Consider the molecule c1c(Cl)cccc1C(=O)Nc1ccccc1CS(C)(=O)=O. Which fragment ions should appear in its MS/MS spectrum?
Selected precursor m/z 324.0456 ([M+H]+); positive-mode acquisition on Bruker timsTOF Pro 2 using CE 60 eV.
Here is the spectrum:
Strong [>30%]: [111.000 [C6H4Cl+]]
Medium [5-30%]: [138.995 [C7H4ClO+],132.045 [C8H6NO+],106.065 [C7H8N+],75.023 [C6H3+]]
Weak [<5%]: [104.049 [C7H6N+],77.039 [C6H5+],74.015 [C6H2+]]
CCS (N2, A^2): 170.1
